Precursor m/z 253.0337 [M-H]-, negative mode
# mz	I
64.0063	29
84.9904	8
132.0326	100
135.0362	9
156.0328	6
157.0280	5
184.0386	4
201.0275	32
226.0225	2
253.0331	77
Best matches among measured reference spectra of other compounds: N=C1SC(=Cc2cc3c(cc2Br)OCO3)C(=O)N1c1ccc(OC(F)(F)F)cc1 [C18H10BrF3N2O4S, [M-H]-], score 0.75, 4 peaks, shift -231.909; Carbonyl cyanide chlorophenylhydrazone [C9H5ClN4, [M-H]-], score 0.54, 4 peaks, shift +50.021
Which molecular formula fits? C10H5F3N4O
Identify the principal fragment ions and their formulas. 201.0275 C8H4F3N2O-; 184.0386 C9H4N4O-; 84.9904 CF3O-
Class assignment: Phenylhydrazines
Groups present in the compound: aniline nitrogen, nitrile, benzene ring, trifluoromethyl
Title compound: FCCP
Structure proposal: c1(OC(F)(F)F)ccc(NN=C(C#N)C#N)cc1
Which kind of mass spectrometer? Orbitrap ID-X, MSn scans merged into one pseudo-MS2
Which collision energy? stepped or merged NCE 20/40/45/60
